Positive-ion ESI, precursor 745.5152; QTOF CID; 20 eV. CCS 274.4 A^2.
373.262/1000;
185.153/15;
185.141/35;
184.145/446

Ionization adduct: [2M+H]+
Neutral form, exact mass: 372.2525
Neutral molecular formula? C21H32N4O2
Molecular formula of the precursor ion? C42H65N8O4+
Detected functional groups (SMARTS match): amide, tertiary amine, urea, benzene ring, piperazine
Enter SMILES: CC(C)(C)c1ccc(CNC(=O)N2CCN(CC(=O)NC3CC3)CC2)cc1
